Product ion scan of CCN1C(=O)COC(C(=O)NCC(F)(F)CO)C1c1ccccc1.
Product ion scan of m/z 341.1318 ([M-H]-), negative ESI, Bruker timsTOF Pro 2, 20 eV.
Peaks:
abundant [> 30 %]: [148.042 / 168.048]
less abundant [5–30 %]: [172.077 / 190.087 / 204.103 / 256.079 / 341.133]
low abundance [≤ 5 %]: [128.036 / 136.022 / 230.081 / 283.126 / 321.126]
CCS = 175.4
